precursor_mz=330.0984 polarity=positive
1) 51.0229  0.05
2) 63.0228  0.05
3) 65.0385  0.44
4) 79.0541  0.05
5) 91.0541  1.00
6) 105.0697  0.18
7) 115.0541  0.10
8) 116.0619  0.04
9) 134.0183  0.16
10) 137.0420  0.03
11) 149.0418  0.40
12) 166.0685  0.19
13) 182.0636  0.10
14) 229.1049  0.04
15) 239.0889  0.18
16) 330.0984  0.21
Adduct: [M+H-H2O]+
Formula: C18H21NO2S2
Fragments: 149.0418 C9H9S+; 91.0541 C7H7+; 65.0385 C5H5+
Diagnostic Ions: 91.0541 = benzyl/tropylium
Rdbe: 9
Smiles: O=C(CSCc1ccccc1)NCC1(O)CCCc2sccc21
Instrument: Orbitrap ID-X, MSn scans merged into one pseudo-MS2
Collision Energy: merged NCE 20/30/40/60
